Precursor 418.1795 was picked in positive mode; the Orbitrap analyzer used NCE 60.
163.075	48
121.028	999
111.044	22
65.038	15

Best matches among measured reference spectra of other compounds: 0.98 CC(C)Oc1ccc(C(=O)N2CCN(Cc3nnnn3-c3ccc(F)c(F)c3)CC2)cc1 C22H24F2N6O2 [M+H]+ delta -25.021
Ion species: [M+H]+
What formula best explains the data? C21H27N3O4S
MS2 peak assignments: 163.075 C10H11O2+, 121.028 C7H5O2+
Which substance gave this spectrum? autogramin-2
2D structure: CC(C)Oc1ccc(C(=O)Nc2nc3c(s2)CN(C(=O)OC(C)(C)C)CC3)cc1
